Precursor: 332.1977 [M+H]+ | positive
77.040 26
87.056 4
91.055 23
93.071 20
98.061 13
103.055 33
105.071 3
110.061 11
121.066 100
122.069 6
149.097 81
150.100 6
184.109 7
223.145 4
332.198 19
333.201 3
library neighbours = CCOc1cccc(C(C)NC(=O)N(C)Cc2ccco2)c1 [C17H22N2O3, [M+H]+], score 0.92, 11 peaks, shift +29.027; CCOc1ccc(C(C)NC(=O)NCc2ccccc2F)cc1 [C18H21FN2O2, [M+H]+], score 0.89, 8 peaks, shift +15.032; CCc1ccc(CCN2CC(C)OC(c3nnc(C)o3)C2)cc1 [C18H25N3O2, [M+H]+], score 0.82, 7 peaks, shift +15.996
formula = C18H25N3O3
precursor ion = C18H26N3O3+
fragments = 149.097 C10H13O+, 121.066 C8H9O+, 103.055 C8H7+, 91.055 C7H7+, 77.040 C6H5+
smiles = CCOc1cccc(C(C)NC(=O)N(C)Cc2c(C)noc2C)c1
instrument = Bruker timsTOF Pro 2
collision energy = 20/40/60 eV combined
ccs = 180.8
